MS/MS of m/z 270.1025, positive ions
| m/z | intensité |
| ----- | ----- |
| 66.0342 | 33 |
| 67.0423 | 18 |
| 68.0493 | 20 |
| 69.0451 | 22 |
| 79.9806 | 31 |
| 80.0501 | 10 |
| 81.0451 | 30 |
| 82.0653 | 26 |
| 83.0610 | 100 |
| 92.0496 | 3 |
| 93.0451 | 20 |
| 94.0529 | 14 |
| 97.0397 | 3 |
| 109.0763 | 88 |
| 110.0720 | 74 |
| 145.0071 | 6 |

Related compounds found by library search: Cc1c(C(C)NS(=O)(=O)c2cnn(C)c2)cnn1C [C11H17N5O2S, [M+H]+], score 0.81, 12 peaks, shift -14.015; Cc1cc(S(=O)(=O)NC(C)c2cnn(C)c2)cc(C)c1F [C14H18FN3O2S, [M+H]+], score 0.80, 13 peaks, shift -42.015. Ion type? [M+H]+. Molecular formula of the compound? C10H15N5O2S. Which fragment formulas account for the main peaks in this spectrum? 110.0720 C5H8N3+; 109.0763 C6H9N2+; 93.0451 C5H5N2+; 83.0610 C4H7N2+; 81.0451 C4H5N2+; 79.9806 H2NO2S+; 69.0451 C3H5N2+; 66.0342 C4H4N+. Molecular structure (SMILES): CC(NS(=O)(=O)c1cnn(C)c1)c1cnn(C)c1. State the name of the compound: 1-methyl-N-[1-(1-methyl-1H-pyrazol-4-yl)ethyl]-1H-pyrazole-4-sulfonamide. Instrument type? Bruker timsTOF Pro 2. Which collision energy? 60 eV. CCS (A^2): 164.2.
